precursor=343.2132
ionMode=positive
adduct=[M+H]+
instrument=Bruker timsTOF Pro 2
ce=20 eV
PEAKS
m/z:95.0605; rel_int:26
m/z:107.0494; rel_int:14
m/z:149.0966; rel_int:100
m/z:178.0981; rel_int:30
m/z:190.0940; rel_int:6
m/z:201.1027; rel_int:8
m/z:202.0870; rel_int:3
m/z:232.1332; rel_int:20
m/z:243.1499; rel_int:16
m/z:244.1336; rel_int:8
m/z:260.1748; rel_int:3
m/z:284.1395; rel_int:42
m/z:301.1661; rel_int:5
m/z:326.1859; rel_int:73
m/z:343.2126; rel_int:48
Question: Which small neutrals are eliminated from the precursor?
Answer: H3N (ammonia) to 326.1859
Question: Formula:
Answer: C19H26N4O2
Question: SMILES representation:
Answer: CC(C)Oc1cccc(CNC2CCC(=O)NC2c2ccnn2C)c1
